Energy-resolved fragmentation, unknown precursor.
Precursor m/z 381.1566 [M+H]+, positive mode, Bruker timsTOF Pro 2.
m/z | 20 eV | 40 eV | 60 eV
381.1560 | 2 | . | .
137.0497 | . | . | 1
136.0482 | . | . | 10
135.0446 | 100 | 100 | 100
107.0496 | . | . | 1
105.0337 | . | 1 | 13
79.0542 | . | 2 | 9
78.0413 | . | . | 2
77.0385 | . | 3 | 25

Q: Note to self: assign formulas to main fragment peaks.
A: 135.0446 C8H7O2+; 105.0337 C7H5O+; 77.0385 C6H5+
Q: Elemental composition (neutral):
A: C20H20N4O4
Q: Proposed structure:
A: CCN(Cc1ccc2c(c1)OCO2)C(=O)CCc1nc(-c2ccccn2)no1
